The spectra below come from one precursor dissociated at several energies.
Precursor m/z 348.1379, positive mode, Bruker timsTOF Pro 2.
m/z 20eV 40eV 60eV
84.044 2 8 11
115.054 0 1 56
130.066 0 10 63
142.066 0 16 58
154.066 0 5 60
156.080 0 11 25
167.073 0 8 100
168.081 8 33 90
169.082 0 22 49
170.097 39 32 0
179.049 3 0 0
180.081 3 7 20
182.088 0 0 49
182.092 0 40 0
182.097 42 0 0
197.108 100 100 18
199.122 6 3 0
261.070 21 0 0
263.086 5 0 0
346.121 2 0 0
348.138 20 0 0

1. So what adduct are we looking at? [M+H]+
2. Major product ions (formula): 261.070 C13H13N2O2S+, 197.108 C13H13N2+, 182.097 C13H12N+, 180.081 C13H10N+, 170.097 C12H12N+, 168.081 C12H10N+, 154.066 C11H8N+, 142.066 C10H8N+
3. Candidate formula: C17H21N3O3S
4. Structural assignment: O=S(=O)(N1CC=C(c2c[nH]c3ccccc23)CC1)N1CCOCC1
5. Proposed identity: 3-[1-(morpholine-4-sulfonyl)-1,2,3,6-tetrahydropyridin-4-yl]-1H-indole
